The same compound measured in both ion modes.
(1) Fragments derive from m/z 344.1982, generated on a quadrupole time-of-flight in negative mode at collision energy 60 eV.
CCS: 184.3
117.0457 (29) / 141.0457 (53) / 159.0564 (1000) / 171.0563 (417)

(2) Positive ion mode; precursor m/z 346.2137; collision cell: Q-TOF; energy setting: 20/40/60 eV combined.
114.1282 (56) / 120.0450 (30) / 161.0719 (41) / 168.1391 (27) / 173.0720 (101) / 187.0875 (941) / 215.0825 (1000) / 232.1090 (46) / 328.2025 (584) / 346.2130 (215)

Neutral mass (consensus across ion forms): 345.2055 from 344.1982 as [M-H]-; 345.2064 from 346.2137 as [M+H]+
formula	C19H27N3O3
fragments	from the [M-H]- precursor, 171.0563 C10H7N2O-; 159.0564 C9H7N2O-; 141.0457 C9H5N2-
smiles	CCC(C)C(C)(O)CNC(=O)CCCc1nc2ccccc2c(=O)[nH]1
